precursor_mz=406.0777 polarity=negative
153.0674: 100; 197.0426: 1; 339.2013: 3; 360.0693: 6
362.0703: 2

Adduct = [M+HCOO]-
Formula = C15H15ClF3N3O2
Fragments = 153.0674 C7H9N2O2-
Smiles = FC(F)(F)c1cc(Cl)cc(NCc2noc(C3CCOCC3)n2)c1
Instrument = Bruker timsTOF Pro 2
Collision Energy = 20 eV
Ccs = 193.2
